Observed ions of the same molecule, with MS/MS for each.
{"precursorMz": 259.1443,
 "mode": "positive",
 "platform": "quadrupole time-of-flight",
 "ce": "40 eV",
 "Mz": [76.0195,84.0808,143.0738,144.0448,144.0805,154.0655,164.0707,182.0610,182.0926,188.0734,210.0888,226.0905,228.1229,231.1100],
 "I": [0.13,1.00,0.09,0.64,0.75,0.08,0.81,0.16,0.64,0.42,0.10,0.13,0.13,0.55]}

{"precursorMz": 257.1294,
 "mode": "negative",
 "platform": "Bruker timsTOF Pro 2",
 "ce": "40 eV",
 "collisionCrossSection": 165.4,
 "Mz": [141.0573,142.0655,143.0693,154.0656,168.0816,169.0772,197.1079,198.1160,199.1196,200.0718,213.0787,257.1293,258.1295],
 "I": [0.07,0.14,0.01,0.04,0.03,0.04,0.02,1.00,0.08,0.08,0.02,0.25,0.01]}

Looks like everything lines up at 258.1370 from 259.1443 as [M+H]+; 258.1367 from 257.1294 as [M-H]- neutral.
Question: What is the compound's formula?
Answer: C15H18N2O2
Question: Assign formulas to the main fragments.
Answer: from the [M+H]+ precursor, 182.0610 C12H8NO+; 144.0805 C10H10N+; 144.0448 C9H6NO+; 143.0738 C10H9N+; 84.0808 C5H10N+
Question: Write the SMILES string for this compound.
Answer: COC(=O)c1ccc2[nH]cc(C3CCNCC3)c2c1
